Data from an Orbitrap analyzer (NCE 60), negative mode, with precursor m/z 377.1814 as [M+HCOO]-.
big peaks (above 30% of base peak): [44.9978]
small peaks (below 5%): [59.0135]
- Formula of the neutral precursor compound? C16H28O7
- Annotate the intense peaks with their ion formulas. 44.9978 CHO2-
- Are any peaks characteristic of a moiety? 59.0135 = acetate or sugar cross-ring ion
- npclassifier: Terpenoids; Monoterpenoids
- Suggested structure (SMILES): C=CC(C)(O)CCC=C(C)COC1OC(CO)C(O)C(O)C1O
- Name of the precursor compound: Betulalbuside A
